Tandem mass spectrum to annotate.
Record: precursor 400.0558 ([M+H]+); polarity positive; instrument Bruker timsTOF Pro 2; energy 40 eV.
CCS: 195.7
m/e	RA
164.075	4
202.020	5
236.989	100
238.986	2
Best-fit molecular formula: C16H18ClN3O3S2
Detected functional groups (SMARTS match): sulfone; urea; pyridine; pyrrolidine; thiophene; aryl chloride
Translate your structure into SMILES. c1(-c2ccc(Cl)s2)ccc(NC(=O)N2CCC(CS(C)(=O)=O)C2)cn1
